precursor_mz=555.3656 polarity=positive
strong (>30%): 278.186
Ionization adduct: [2M+H]+
Neutral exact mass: 277.1790
What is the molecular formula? C15H23N3O2
Which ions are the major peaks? 278.186 C15H24N3O2+
Instrument: Bruker timsTOF Pro 2
Collision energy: 20 eV
Collision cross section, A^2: 245.9
